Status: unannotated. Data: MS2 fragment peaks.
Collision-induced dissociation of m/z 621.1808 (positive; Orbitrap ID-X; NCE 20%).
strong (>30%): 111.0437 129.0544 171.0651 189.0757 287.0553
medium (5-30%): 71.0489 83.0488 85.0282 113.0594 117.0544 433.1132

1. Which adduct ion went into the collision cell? [M+H]+
2. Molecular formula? C29H32O15
3. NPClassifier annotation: Shikimates and Phenylpropanoids > Flavonoids
4. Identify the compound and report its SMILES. CC(=O)OC1C(O)C(C)OC(Oc2c(-c3ccc(O)cc3)oc3cc(OC4OC(C)C(O)C(O)C4O)cc(O)c3c2=O)C1O
5. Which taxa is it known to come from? Psacalium megaphyllum
